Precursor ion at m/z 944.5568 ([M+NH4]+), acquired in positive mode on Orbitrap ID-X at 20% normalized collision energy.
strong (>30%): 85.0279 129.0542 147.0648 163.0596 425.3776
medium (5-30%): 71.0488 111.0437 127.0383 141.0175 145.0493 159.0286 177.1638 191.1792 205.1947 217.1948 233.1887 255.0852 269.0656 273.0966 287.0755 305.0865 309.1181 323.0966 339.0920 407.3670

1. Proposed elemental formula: C48H78O17
2. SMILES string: CC1OC(OC2C(OC3C(OC4CCC5(C)C(CCC6(C)C5CC=C5C7CC(C)(C)CC(O)C7(C)CCC56C)C4(C)C)OC(C(=O)O)C(O)C3O)OC(CO)C(O)C2O)C(O)C(O)C1O
